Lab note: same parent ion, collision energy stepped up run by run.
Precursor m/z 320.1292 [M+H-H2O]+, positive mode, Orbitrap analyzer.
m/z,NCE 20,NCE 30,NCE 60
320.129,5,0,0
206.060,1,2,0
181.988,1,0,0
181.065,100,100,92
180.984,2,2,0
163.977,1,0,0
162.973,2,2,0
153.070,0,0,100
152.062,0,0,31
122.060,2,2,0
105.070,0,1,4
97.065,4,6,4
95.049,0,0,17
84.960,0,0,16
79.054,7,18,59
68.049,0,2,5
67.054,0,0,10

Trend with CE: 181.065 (C13H9O+) dominant early, 153.070 (C12H9+) dominant late.
1. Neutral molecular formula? C20H19NO4
2. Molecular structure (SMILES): O=C(O)c1ccccc1-c1ccccc1C(=O)NC1CC2CCC1O2
